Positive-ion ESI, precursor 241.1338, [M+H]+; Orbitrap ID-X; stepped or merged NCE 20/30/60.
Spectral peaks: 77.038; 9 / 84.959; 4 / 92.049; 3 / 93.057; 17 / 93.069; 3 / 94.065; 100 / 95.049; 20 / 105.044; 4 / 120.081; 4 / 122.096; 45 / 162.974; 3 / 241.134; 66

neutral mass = 240.1263
precursor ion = C15H17N2O+
formula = C15H16N2O
class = Benzenoids > Benzene and substituted derivatives > N-phenylureas
groups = urea, benzene ring
smiles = CCc1ccc(NC(=O)Nc2ccccc2)cc1
name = INH14
